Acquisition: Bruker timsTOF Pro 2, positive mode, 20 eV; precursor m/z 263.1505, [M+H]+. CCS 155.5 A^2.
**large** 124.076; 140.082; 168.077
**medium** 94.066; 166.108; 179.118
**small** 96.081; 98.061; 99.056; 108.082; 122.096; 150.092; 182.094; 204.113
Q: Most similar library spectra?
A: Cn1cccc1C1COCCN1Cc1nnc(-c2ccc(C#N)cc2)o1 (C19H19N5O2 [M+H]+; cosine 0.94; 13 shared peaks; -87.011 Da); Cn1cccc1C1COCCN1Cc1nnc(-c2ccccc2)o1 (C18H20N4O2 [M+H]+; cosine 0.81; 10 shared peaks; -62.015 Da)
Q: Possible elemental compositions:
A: C13H18N4O2 (+0.9 ppm), C8H19ClN8 (+4.2 ppm), C8H18F4N4O (+5.9 ppm); 8 CHNOPSFCl formulas within 10 ppm
Q: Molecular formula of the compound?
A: C13H18N4O2
Q: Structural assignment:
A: Cc1nnc(CN2CCOCC2c2cccn2C)o1
